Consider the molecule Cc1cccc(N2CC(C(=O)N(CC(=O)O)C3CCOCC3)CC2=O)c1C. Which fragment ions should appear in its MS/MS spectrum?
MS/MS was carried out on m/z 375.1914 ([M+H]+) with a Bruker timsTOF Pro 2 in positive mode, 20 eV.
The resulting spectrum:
134.097 59 C9H12N+
160.098 3 C7H14NO3+
188.107 2 C12H14NO+
234.113 3
242.103 35 C11H16NO5+
291.135 6 C15H19N2O4+
375.192 100 C20H27N2O5+
CCS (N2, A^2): 191.2
